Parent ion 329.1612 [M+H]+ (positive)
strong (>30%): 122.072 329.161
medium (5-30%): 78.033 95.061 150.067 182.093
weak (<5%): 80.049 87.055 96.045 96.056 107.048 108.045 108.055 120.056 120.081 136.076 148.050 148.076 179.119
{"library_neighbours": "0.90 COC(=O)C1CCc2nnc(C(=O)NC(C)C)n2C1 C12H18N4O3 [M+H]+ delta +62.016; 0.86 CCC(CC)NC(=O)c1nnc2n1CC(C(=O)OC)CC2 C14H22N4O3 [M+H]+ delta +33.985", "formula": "C17H20N4O3", "precursor_ion": "C17H21N4O3+", "smiles": "Cc1ccc(NC(=O)c2nnc3n2CC(C(=O)OC)CC3)cc1C", "name": "methyl 3-[(3,4-dimethylphenyl)carbamoyl]-5H,6H,7H,8H-[1,2,4]triazolo[4,3-a]pyridine-6-carboxylate", "instrument": "Bruker timsTOF Pro 2", "collision_energy": "stepped 20/40/60 eV", "ccs": "185.9"}
